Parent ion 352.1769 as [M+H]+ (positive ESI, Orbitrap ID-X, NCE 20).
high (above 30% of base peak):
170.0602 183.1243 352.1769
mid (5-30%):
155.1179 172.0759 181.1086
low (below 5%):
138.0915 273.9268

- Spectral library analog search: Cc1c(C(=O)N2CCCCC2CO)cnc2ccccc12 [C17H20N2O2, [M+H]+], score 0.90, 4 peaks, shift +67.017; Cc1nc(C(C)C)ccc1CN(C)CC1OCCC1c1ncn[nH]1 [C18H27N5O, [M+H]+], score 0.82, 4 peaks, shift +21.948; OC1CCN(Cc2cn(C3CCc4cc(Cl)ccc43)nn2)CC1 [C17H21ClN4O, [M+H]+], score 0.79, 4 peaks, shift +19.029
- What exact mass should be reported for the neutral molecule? 351.1695
- Formula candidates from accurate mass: C19H21N5O2 (+0.3 ppm), C11H23ClFN9O (-0.5 ppm), C16H25ClF3N3 (+2.0 ppm), C14H22ClN9 (+2.7 ppm), C18H26ClN3O2 (-4.9 ppm); 21 CHNOPSFCl formulas within 5 ppm
- What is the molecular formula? C19H21N5O2
- Main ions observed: 183.1243 C8H15N4O+; 181.1086 C8H13N4O+; 172.0759 C11H10NO+; 170.0602 C11H8NO+
- how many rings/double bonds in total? 12
- What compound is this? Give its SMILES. COCCn1nnc2c1CCN(C(=O)c1cnc3ccccc3c1C)C2
